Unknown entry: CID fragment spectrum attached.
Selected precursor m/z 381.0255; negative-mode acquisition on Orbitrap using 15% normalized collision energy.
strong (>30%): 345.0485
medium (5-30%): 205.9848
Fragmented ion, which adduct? [M+Cl]-
Exact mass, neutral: 346.0558
Assign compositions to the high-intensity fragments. 345.0485 C15H13N4O2S2-; 205.9848 C8H4N3S2-
Losses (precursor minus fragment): ClH (hydrogen chloride) to 345.0485
Give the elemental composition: C15H14N4O2S2
Anyone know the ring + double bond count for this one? 11
Translate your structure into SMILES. c1cc2scnc2c2sc(NC(=O)NC3CCOC3C=C)nc12
